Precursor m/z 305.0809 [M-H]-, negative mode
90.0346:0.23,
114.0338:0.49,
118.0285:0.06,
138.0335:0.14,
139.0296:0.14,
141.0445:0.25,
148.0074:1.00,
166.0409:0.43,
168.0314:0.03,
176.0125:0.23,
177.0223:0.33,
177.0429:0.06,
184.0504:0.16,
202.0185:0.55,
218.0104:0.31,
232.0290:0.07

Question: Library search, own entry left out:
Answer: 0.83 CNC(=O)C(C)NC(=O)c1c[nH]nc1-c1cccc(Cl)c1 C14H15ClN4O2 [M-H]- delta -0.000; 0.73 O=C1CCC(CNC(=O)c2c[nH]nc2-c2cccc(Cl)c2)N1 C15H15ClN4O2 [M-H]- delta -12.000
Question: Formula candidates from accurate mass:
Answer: C14H15ClN4O2 (-0.6 ppm), C10H16FN4O4P (-3.7 ppm), C12H11F5N4 (-7.2 ppm); 64 CHNOPSFCl formulas within 10 ppm
Question: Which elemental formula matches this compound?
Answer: C14H15ClN4O2
Question: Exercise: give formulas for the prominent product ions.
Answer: 202.0185 C10H5ClN3-; 184.0504 C10H6N3O-; 177.0223 C9H6ClN2-; 166.0409 C10H4N3-; 139.0296 C9H3N2-
Question: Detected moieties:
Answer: amide, benzene ring, pyrazole, aryl chloride
Question: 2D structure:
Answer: NC(=O)CCCNC(=O)c1c[nH]nc1-c1cccc(Cl)c1
Question: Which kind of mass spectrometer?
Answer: Bruker timsTOF Pro 2
Question: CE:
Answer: 60 eV
Question: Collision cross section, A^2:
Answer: 172.2
